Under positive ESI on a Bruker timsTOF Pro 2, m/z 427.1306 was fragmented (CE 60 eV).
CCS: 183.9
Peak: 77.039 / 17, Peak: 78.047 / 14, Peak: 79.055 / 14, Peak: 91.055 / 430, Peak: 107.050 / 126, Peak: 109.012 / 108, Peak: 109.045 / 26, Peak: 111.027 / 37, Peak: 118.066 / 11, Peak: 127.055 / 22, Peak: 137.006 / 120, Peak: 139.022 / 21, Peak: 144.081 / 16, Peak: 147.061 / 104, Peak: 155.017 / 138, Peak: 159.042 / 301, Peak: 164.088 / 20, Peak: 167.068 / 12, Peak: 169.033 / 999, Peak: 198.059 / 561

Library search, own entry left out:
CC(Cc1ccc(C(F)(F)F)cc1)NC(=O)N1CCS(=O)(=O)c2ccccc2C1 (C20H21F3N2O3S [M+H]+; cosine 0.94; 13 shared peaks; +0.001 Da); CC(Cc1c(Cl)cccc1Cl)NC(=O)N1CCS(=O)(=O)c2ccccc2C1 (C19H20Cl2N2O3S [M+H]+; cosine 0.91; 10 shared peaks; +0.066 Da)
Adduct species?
[M+H]+
Neutral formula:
C20H21F3N2O3S
Assign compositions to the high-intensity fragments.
159.042 C8H6F3+, 91.055 C7H7+
Diagnostic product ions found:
91.055 = benzyl/tropylium
What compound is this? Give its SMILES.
CC(Cc1ccccc1C(F)(F)F)NC(=O)N1CCS(=O)(=O)c2ccccc2C1
